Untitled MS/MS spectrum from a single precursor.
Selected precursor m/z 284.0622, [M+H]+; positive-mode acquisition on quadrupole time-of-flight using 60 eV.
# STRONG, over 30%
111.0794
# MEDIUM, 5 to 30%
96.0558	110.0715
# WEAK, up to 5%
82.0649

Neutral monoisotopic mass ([M+H]+): 284.0622 - 1.0073 = 283.0549 Da
Candidates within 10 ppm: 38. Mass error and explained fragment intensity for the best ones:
C12H14ClN3OS +1.1 ppm, 100%
C9H9N5O6 -1.3 ppm, 100%
C8H13NO10 +3.5 ppm, 100%
Equally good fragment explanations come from C12H14ClN3OS and C9H9N5O6. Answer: C12H14ClN3OS, with +1.1 ppm error and RDBE 7.
Identify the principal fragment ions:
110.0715 C5H8N3+, loss of C7H7ClOS
96.0558 C4H6N3+, loss of C8H9ClOS
Identified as Cc1nnc(CS(=O)Cc2cccc(Cl)c2)n1C (molecular formula C12H14ClN3OS).
